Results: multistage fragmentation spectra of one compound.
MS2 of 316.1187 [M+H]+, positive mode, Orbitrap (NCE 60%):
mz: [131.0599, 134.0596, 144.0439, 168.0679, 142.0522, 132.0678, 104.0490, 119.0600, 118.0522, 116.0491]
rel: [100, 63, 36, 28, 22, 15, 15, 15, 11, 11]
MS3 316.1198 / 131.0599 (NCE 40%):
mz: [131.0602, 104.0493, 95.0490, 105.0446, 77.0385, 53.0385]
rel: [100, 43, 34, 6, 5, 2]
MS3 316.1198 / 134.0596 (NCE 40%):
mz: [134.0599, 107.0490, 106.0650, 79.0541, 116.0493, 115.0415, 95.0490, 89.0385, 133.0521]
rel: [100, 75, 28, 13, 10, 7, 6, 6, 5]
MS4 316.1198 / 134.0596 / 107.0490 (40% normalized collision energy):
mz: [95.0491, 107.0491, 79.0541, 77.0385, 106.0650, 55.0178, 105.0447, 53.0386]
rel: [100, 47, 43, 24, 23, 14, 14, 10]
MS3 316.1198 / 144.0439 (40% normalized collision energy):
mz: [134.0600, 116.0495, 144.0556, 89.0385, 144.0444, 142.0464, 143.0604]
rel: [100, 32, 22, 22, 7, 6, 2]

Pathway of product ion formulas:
C18H14N5O+, minus C10H7N3O gives C8H7N2+
formula: C18H13N5O
smiles: c1cc(-c2nc(Cn3cnc4ccccc43)no2)c2[nH]ccc2c1
